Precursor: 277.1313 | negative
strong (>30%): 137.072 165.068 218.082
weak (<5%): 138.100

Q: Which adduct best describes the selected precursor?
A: [M-H]-
Q: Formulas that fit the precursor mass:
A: C13H18N4O3 (+2.5 ppm), C11H23N2O4P (-3.5 ppm), C12H23ClN2O3 (-4.1 ppm), C13H18F4N2 (-7.3 ppm), C10H22N4O3S (-9.7 ppm); 13 CHNOPSFCl formulas within 10 ppm
Q: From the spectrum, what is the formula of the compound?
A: C13H18N4O3
Q: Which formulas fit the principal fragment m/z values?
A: 137.072 C7H9N2O-
Q: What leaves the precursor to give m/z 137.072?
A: C6H8N2O2
Q: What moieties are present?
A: methoxy, pyrimidine
Q: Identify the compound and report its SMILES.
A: COC(C)c1noc(Cn2cnc(C(C)C)cc2=O)n1
Q: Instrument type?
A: Bruker timsTOF Pro 2
Q: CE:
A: 20 eV
Q: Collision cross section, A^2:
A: 170.8
